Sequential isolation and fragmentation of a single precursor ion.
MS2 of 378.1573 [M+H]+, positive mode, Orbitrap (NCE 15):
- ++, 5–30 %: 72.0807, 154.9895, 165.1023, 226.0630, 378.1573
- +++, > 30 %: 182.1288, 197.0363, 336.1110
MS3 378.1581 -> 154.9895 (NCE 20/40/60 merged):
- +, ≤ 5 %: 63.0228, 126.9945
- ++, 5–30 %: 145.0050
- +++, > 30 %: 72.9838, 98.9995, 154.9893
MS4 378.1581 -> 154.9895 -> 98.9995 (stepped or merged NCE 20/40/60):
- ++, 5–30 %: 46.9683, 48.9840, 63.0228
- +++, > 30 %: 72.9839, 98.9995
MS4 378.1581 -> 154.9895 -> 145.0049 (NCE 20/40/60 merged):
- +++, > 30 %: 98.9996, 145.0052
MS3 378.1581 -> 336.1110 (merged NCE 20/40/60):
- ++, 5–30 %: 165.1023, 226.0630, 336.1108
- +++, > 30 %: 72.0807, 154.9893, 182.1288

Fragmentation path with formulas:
C19H25ClN3O3+ -(C12H21N3O)-> C7H4ClO2+ -(C2O2)-> C5H4Cl+
C19H25ClN3O3+ -(C3H6)-> C16H19ClN3O3+
formula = C19H24ClN3O3
smiles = CC(C)Oc1ccc(Cl)cc1C(=O)NC(c1nc(C2CC2)no1)C(C)C
